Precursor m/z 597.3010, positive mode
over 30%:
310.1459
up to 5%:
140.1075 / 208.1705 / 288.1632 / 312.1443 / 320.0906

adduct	[2M+Na]+
neutral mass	287.1555
formula	C14H25NO3S
smiles	CS(=O)(=O)CC1(CC(=O)N2CCCCCCC2)CC1
instrument	Bruker timsTOF Pro 2
collision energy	20/40/60 eV combined
ccs	237.3
